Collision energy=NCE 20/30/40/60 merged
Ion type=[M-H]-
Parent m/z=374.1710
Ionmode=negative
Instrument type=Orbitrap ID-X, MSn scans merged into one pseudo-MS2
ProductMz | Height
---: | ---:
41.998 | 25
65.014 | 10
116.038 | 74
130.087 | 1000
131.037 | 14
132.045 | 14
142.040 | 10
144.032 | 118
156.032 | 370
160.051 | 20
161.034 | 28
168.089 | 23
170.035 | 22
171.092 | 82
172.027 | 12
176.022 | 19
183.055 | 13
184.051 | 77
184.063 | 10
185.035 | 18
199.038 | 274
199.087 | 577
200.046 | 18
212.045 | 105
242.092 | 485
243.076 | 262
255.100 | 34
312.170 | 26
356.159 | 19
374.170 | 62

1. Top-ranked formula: C19H25N3O5
2. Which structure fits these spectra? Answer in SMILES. CCC(C)C(NC(=O)C(C(C)C)n1c(=O)[nH]c2ccccc2c1=O)C(=O)O
3. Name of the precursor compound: EiM07-17671
